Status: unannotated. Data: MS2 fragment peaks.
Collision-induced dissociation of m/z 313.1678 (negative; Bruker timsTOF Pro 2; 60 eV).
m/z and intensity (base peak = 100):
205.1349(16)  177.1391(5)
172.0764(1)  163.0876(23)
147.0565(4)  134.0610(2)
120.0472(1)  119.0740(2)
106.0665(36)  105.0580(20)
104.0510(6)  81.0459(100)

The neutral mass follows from [M-H]- as 313.1678 + 1.0073 = 314.1751 Da.
27 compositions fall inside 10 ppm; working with C17H22N4O2 (+2.5 ppm; RDBE 9).
Peak-by-peak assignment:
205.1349 C12H17N2O-, loss of C5H4N2O
177.1391 C11H17N2-, loss of C6H4N2O2
163.0876 C9H11N2O-, loss of C8H10N2O
106.0665 C7H8N-, loss of C10H13N3O2
105.0580 C7H7N-, loss of C10H14N3O2
104.0510 C7H6N-, loss of C10H15N3O2
81.0459 C4H5N2-, loss of C13H16N2O2
Spectrum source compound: Cc1ccc(NC(=O)c2cn[nH]c2C)cc1C(=O)N(C)C(C)C, C17H22N4O2.
